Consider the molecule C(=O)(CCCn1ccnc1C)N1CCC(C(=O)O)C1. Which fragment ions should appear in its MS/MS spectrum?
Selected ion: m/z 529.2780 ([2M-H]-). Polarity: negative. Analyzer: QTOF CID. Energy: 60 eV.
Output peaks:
high: 114.0554,81.0459
mid: 264.1362,220.1456
